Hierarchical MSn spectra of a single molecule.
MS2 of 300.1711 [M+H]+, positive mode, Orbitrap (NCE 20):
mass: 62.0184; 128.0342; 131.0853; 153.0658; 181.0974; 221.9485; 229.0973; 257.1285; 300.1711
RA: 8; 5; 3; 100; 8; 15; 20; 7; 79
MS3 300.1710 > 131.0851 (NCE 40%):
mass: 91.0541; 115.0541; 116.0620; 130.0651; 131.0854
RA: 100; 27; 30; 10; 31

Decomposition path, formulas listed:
C17H22N3O2+ -(C7H11N3O2)-> C10H11+
Formula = C17H21N3O2
Smiles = CCC1CN(c2ccccc2)CCN1C(=O)c1coc(C)n1
